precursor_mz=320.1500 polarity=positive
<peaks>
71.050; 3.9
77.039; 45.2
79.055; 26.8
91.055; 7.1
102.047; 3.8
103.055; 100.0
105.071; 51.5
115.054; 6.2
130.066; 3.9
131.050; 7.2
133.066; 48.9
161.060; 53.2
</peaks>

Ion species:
[M+H]+
What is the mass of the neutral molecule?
319.1420
Molecular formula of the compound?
C17H21NO5
The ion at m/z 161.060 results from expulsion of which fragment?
C7H13NO3
Hallmark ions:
91.055 = benzyl/tropylium; 77.039 = phenyl
Common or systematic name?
2-[4-(3,4-dihydro-1H-2-benzopyran-6-amido)oxan-4-yl]acetic acid
Structure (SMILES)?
O=C(O)CC1(NC(=O)c2ccc3c(c2)CCOC3)CCOCC1
Instrument:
Bruker timsTOF Pro 2
CE:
60 eV
Collision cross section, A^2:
175.4
